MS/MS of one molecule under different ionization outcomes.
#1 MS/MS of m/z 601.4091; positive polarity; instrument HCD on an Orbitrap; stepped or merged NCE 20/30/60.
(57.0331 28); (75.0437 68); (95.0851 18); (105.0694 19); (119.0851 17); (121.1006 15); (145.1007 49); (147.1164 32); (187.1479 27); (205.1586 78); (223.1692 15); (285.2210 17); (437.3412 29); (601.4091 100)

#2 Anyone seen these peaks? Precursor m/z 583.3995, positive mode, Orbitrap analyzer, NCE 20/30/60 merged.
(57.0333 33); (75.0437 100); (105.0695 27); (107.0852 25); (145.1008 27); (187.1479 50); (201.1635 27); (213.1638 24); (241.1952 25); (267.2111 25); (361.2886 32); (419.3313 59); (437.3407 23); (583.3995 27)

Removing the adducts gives 618.4124 from 601.4091 as [M+H-H2O]+, 618.4134 from 583.3995 as [M+H-2H2O]+.
- What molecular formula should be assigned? C36H58O8
- Major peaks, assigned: from the [M+H-H2O]+ precursor, 437.3412 C30H45O2+, 205.1586 C14H21O+, 147.1164 C11H15+, 145.1007 C11H13+, 75.0437 C3H7O2+
- Canonical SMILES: CC1OC(OC2CCC3(C)C(CCC4(C)C3C=CC35OCC6(CCC(C)(C)CC63)C(O)CC45C)C2(C)CO)C(O)C(O)C1O
- Anyone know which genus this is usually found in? Bupleurum
